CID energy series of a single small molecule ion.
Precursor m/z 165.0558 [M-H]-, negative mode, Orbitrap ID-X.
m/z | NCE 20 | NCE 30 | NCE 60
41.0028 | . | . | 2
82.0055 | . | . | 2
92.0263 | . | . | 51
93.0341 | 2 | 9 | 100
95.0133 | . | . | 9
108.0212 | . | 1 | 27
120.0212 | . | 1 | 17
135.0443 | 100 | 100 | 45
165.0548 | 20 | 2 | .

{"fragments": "120.0212 C7H4O2-; 93.0341 C6H5O-; 92.0263 C6H4O-", "formula": "C9H10O3", "class": "Organic oxygen compounds / Organooxygen compounds", "smiles": "O=C(CCO)c1ccc(O)cc1", "name": "3,4'-Dihydroxypropiophenone"}
